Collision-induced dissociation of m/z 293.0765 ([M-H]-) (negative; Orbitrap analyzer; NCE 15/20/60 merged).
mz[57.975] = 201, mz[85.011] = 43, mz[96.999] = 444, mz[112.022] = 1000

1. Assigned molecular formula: C14H15FN2O2S
2. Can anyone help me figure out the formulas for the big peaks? 112.022 C5H6NS-, 96.999 C4H3NS-
3. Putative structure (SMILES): Cc1ncc(CN(C)C(C(=O)O)c2ccccc2F)s1
